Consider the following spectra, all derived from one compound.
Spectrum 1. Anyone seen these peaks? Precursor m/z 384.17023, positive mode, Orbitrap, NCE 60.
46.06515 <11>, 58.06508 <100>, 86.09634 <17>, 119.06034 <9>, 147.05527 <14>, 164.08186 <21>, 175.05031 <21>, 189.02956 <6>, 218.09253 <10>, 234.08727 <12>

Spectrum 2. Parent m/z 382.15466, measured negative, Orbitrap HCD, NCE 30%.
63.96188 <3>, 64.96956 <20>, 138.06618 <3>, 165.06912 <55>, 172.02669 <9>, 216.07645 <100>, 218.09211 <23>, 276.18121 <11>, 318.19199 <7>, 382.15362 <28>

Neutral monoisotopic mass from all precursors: 383.1630 from 384.17023 as [M+H]+; 383.1619 from 382.15466 as [M-H]-.
FORMULA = C16H25N5O4S
FRAGMENTS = from the [M-H]- precursor, 64.96956 HO2S-
SMILES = Cc1oc(-c2[nH]ncc2C(=O)N(C)C)cc1S(=O)(=O)NCCCN(C)C
NAME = 5-(4-{[3-(DIMETHYLAMINO)PROPYL]SULFAMOYL}-5-METHYLFURAN-2-YL)-N,N-DIMETHYL-1H-PYRAZOLE-4-CARBOXAMIDE
